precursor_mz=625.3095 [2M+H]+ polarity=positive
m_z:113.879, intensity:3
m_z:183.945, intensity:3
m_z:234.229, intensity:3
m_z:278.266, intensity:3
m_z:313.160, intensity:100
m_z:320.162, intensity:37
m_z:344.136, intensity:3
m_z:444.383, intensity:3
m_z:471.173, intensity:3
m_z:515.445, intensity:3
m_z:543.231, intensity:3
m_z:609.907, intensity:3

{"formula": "C15H24N2O3S", "instrument": "Bruker timsTOF Pro 2", "collision_energy": "20 eV", "ccs": "236.7"}
